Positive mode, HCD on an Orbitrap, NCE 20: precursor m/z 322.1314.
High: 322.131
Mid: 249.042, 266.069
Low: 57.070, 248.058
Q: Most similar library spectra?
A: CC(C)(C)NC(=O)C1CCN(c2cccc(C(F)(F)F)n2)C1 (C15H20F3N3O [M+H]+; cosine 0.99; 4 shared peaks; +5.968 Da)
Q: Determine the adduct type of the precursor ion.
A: [M+H]+
Q: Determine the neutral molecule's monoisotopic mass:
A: 321.1244
Q: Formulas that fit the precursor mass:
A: C16H20ClN3O2 (-0.9 ppm), C9H19F4N5OS (-1.6 ppm), C14H24FNO2S2 (+2.7 ppm), C11H23ClF3N3S (-3.8 ppm); 21 CHNOPSFCl formulas within 5 ppm
Q: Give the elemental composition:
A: C16H20ClN3O2
Q: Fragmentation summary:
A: 266.069 C12H13ClN3O2+, 249.042 C12H10ClN2O2+
Q: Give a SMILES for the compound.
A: CC(C)(C)NC(=O)C1CCN(c2nc3ccc(Cl)cc3o2)C1
